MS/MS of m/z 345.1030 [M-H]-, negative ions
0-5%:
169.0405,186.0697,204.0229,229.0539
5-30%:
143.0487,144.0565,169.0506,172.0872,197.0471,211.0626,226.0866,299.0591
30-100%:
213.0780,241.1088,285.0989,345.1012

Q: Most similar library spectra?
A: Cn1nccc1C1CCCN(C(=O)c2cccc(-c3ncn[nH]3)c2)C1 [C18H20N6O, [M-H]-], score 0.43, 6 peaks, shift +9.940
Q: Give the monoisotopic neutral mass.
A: 346.1100
Q: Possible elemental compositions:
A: C8H20ClFN8O2S (+0.1 ppm), C16H18N4O3S (+0.9 ppm), C16H18F4N2S (-7.0 ppm), C10H18ClF3N6O2 (-8.4 ppm); 89 CHNOPSFCl formulas within 10 ppm
Q: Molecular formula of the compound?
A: C16H18N4O3S
Q: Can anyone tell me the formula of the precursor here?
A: C16H17N4O3S-
Q: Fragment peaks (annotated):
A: 285.0989 C14H13N4O3-, 241.1088 C13H13N4O-, 213.0780 C11H9N4O-
Q: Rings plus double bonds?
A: 10
Q: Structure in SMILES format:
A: CCOC(=O)C1CSCCN1C(=O)c1cccc(-c2ncn[nH]2)c1
Q: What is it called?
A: ethyl 4-[3-(1H-1,2,4-triazol-5-yl)benzoyl]thiomorpholine-3-carboxylate
Q: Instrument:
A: Bruker timsTOF Pro 2
Q: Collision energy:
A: 20/40/60 eV combined
Q: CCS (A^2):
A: 198.8
